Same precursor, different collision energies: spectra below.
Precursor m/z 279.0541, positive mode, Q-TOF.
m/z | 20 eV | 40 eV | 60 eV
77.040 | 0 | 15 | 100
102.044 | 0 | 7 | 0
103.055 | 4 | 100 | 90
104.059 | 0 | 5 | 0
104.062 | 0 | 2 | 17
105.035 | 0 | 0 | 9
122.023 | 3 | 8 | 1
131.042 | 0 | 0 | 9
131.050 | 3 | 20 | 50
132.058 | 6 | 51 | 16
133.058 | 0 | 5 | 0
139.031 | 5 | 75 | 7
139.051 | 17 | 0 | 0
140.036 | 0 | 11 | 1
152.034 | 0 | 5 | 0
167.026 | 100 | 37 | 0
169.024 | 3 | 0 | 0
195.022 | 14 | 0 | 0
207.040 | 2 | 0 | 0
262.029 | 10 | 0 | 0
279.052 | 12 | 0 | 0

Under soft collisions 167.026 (C9H8ClO+) leads; under hard collisions 77.040 (C6H5+) leads.
adduct	[M+H]+
fragments	262.029 C13H9ClNO3+, 195.022 C10H8ClO2+, 167.026 C9H8ClO+, 139.051 C6H7N2O2+, 139.031 C8H8Cl+, 131.050 C9H7O+, 104.062 C8H8+, 103.055 C8H7+
formula	C13H11ClN2O3
smiles	O=C(Nc1cnoc1)C1COc2ccc(Cl)cc2C1
